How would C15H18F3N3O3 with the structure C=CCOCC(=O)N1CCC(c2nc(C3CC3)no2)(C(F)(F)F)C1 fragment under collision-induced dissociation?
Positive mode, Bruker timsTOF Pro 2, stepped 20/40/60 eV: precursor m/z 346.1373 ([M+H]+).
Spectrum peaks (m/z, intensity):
>30%: 346.138 [C15H19F3N3O3+] | 5-30%: 95.061 [C5H7N2+], 136.038 [C5H5F3N+], 138.053 [C5H7F3N+], 146.041 [C6H6F2NO+], 150.053 [C6H7F3N+], 246.085 [C10H11F3N3O+], 260.101 [C11H13F3N3O+], 268.126 [C13H16F2N3O+], 288.096 [C12H13F3N3O2+], 288.132 [C13H17F3N3O+] | <5%: 304.090 [C12H13F3N3O3+]
CCS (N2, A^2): 175.9
